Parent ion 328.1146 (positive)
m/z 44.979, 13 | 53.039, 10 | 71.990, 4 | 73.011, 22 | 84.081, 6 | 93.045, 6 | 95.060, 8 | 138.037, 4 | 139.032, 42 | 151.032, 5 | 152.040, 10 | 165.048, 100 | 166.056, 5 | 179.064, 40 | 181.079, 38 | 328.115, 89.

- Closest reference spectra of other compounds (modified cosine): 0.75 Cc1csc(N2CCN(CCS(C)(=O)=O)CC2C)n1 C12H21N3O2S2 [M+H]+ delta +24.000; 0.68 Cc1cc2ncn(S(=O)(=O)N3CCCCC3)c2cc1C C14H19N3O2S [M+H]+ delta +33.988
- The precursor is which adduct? [M+H]+
- Monoisotopic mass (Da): 327.1075
- Formula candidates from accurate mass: C10H17F3N5O2P (+0.4 ppm), C14H21N3O2S2 (-0.6 ppm), C13H23ClFNO3S (+0.6 ppm), C12H15F2N7S (-1.4 ppm), C14H16ClF2N5 (+3.3 ppm); 28 CHNOPSFCl formulas within 5 ppm
- Which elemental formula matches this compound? C14H21N3O2S2
- What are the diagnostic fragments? 84.081 = tetrahydropyridinium (piperidine type)
- What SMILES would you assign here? Cc1cn2c(S(=O)(=O)N3CCCCC3)c(C(C)C)nc2s1
- Name: 1-{[2-METHYL-6-(PROPAN-2-YL)IMIDAZO[2,1-B][1,3]THIAZOL-5-YL]SULFONYL}PIPERIDINE
- Instrument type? Orbitrap ID-X, MSn scans merged into one pseudo-MS2
- Collision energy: merged NCE 20/40/60
